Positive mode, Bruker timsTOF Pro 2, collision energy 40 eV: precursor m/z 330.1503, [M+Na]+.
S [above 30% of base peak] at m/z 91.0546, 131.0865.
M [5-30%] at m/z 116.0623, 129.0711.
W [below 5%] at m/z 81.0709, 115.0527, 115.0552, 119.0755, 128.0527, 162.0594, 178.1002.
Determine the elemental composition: C17H25NO2S
Q: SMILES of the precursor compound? O=S(=O)(CC1CCCCC1)NC(c1ccccc1)C1CC1
